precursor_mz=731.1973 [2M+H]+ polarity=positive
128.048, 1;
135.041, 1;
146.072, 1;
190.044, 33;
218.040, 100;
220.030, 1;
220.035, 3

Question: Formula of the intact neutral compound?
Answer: C18H15N5O2S
Question: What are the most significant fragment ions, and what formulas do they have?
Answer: 190.044 C9H8N3S+
Question: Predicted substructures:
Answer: methoxy; thioether; benzene ring
Question: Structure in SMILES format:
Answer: COc1ccccc1-c1noc(CSc2nncn2-c2ccccc2)n1
Question: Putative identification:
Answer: 3-(2-methoxyphenyl)-5-{[(4-phenyl-4H-1,2,4-triazol-3-yl)sulfanyl]methyl}-1,2,4-oxadiazole
Question: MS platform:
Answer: Bruker timsTOF Pro 2
Question: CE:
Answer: 60 eV
Question: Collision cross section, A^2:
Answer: 255.8
